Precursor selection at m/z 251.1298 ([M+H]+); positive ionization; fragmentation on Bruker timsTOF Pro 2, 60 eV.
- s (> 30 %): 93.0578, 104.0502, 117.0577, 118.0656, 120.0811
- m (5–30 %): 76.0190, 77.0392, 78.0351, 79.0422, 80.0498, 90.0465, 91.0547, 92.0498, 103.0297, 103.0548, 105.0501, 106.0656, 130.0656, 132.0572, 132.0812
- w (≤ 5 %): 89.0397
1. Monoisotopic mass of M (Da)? 250.1218
2. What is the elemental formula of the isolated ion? C15H15N4+
3. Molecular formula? C15H14N4
4. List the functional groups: nitrile; pyridine; pyrrolidine
5. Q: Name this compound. 2-[3-(pyridin-4-yl)pyrrolidin-1-yl]pyridine-3-carbonitrile
6. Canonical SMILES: N#Cc1cccnc1N1CCC(c2ccncc2)C1
